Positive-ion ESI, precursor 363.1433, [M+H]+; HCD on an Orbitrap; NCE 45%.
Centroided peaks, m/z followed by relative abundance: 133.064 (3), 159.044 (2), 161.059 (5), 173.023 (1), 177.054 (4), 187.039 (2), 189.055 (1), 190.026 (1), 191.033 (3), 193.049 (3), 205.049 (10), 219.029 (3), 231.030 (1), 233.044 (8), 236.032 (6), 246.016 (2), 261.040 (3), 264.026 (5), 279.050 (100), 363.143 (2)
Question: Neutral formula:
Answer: C19H22O7
Question: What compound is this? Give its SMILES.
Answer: C(CC)CCCOC(=O)c1cc(=O)c(O)c2c(O)c(O)c(OC)cc2c1
Question: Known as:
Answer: CU-CPT22
